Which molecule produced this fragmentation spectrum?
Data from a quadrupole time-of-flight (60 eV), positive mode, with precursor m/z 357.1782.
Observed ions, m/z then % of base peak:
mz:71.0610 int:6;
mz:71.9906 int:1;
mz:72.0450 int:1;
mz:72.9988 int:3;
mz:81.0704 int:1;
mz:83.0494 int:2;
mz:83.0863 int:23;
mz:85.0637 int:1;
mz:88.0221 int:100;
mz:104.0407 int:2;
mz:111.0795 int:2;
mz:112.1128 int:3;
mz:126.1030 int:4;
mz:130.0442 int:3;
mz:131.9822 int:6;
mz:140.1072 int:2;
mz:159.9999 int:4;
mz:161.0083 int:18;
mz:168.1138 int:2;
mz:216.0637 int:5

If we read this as [M+H]+, the neutral should be 357.1782 - 1.0073 = 356.1709 Da.
The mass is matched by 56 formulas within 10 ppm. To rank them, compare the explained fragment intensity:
C16H28N4OS2 +1.3 ppm, 100%
C14H33N2O2PS2 -3.3 ppm, 100%
C9H25FN10S2 +5.7 ppm, 100%
C13H29FN4O2S2 -1.9 ppm, 98%
Explained-intensity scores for C16H28N4OS2 and C9H25FN10S2 are indistinguishable; the molecular formula is C16H28N4OS2 (+1.3 ppm, RDBE 5).
Fragment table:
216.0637 C8H14N3S2+, loss of C8H15NO
159.9999 C4H6N3S2+, loss of C12H23NO
83.0863 C6H11+, loss of C10H18N4OS2
Likely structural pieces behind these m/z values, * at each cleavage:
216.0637 *C(Sc1nnc(N(C)C)s1)C(C)C
159.9999 *Sc1nnc(N(C)C)s1
83.0863 *C1CCCCC1
It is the C16H28N4OS2 compound drawn as CC(C)C(Sc1nnc(N(C)C)s1)C(=O)N(C)C1CCCCC1.
